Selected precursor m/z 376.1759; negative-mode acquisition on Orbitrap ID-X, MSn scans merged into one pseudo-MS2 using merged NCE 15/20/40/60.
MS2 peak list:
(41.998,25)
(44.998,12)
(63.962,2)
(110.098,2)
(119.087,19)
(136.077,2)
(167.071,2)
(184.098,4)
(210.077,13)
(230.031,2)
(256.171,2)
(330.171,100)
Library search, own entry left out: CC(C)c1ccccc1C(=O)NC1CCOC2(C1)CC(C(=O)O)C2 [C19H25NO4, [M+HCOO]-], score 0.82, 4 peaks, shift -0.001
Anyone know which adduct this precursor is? [M+HCOO]-
Which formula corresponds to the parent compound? C19H25NO4
Characteristic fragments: 41.998 = cyanate
Canonical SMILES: CCc1ccccc1CC(=O)NC1CCOC2(C1)CC(C(=O)O)C2
